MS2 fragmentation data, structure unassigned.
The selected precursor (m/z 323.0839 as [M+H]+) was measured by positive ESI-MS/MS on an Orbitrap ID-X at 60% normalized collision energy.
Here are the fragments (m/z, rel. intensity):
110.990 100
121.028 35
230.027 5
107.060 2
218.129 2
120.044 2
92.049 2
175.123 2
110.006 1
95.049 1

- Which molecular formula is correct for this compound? C18H14N2O2S
- List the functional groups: amide; benzene ring; thiophene
- Tentative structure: O=C(Nc1ccccc1)c1ccc(NC(=O)c2cccs2)cc1
- Name: N-[4-(phenylcarbamoyl)phenyl]thiophene-2-carboxamide
